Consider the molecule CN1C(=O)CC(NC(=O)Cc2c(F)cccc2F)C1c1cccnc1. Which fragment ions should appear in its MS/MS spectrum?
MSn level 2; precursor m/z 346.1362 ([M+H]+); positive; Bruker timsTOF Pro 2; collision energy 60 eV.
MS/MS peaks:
s, 30-100%:
175.0875 / 147.0927 / 132.0694 / 131.0622 / 127.0365 [C7H5F2+] / 118.0658 / 117.0581 / 91.0549
